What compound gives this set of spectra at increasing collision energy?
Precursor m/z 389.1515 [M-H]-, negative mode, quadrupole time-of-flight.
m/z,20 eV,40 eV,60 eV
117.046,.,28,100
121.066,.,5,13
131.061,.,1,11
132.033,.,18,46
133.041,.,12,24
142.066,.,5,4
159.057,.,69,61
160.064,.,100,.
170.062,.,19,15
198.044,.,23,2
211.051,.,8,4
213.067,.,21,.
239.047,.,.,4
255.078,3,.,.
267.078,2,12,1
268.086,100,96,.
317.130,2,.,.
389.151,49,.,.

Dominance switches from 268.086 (C15H12N2O3-) to 117.046 (C7H5N2-) across the collision energy range.
1. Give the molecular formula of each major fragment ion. 268.086 C15H12N2O3-, 267.078 C15H11N2O3-, 213.067 C12H9N2O2-, 198.044 C11H6N2O2-, 170.062 C11H8NO-, 160.064 C9H8N2O-, 159.057 C9H7N2O-, 133.041 C7H5N2O-
2. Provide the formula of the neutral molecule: C23H22N2O4
3. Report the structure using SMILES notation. Cc1ccc(OCc2ccc(C(=O)N3CCC(=O)Nc4ccccc43)o2)c(C)c1
